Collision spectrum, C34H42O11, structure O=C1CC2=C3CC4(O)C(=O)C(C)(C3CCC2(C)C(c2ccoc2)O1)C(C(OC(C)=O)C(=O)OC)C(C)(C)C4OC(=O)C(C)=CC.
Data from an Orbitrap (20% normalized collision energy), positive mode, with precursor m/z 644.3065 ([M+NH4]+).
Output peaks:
[83.0488,58] C5H7O+; [95.0489,37] C6H7O+; [195.1016,75] C11H15O3+; [273.1121,100] C16H17O4+; [323.1278,29] C20H19O4+; [389.1748,17] C25H25O4+; [417.1702,36] C26H25O5+; [431.1861,20] C27H27O5+; [449.1964,60] C27H29O6+; [467.2061,27] C27H31O7+; [509.2171,85] C29H33O8+; [527.2271,25] C29H35O9+
